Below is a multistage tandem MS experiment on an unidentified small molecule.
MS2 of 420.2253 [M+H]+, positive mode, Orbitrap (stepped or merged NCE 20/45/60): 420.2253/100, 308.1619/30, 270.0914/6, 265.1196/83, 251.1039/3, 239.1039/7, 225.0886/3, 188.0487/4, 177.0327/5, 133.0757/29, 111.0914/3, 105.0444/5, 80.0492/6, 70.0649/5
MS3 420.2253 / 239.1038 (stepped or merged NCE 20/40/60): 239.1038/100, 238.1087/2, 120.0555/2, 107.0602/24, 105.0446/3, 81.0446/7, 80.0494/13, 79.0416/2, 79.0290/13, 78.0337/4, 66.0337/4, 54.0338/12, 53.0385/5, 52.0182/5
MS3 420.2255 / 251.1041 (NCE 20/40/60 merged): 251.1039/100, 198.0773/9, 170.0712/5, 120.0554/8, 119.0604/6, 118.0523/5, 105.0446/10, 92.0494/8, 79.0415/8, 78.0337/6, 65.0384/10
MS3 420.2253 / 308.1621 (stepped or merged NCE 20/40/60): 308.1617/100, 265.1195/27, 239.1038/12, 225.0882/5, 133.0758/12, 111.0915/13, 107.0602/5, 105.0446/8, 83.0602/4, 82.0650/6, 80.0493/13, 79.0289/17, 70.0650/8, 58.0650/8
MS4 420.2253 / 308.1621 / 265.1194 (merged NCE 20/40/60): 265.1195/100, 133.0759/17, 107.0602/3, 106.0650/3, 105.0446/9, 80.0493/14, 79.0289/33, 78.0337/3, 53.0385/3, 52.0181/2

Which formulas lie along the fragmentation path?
C21H26N9O+, minus C9H15N3O gives C12H11N6+
C21H26N9O+, minus C8H15N3O gives C13H11N6+
C21H26N9O+, minus C5H8N2O gives C16H18N7+, minus C2H5N gives C14H13N6+
{"formula": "C21H25N9O", "smiles": "CC(C)c1noc(CN2CCCN(c3ccc4nnc(-c5cccnc5)n4n3)CC2)n1"}
